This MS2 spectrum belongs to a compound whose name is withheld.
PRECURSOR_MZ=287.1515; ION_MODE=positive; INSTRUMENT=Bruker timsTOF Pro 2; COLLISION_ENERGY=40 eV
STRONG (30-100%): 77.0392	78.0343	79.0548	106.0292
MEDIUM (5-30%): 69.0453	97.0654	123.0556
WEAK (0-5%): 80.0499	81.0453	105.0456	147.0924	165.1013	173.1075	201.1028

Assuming [M+H]+, what neutral mass results? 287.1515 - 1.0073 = 286.1442 Da.
10 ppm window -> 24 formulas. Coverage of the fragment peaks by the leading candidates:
C12H19FN4O3 +0.4 ppm, 98%
C13H23N2O3P -1.4 ppm, 98%
C15H18N4O2 +4.4 ppm, 100%
C12H22N4O2S -7.4 ppm, 98%
C8H15FN10O +9.8 ppm, 100%
Parsimony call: C15H18N4O2 (+4.4 ppm, RDBE 9) beats C8H15FN10O, which covers the fragments equally but needs more heteroatom kinds.
Candidate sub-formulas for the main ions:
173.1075 C11H13N2+, loss of C4H6N2O2
123.0556 C6H7N2O+, loss of C9H12N2O
106.0292 C6H4NO+, loss of C9H15N3O
97.0654 C6H9O+, loss of C9H10N4O
80.0499 C5H6N+, loss of C10H13N3O2
79.0548 C6H7+, loss of C9H12N4O2
78.0343 C5H4N+, loss of C10H15N3O2
77.0392 C6H5+, loss of C9H14N4O2
69.0453 C3H5N2+, loss of C12H14N2O2
Fragment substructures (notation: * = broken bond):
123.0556 *NC(=O)c1ccncc1
106.0292 *C(=O)c1ccncc1
97.0654 *CC1CC(*)C(O)C1
80.0499 *c1ccncc1
Hence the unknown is O=C(NC1CC(Cn2cccn2)CC1O)c1ccncc1, corresponding to C15H18N4O2.
